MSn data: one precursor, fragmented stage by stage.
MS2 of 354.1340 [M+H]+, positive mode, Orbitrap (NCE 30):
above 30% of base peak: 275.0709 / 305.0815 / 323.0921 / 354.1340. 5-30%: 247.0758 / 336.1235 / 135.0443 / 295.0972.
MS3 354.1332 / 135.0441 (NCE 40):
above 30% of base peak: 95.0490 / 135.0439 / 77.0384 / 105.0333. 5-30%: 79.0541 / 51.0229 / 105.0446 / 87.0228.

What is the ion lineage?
C20H20NO5+, minus C12H13NO3 gives C8H7O2+
Write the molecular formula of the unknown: C20H19NO5. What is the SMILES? CN1Cc2c(ccc3c2OCO3)C2C(O)Cc3cc4c(cc3C21)OCO4. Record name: Chelidonine. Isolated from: Chelidonium majus, Stylophorum diphyllum, Sarcocapnos saetabensis, Sarcocapnos enneaphylla, among others.
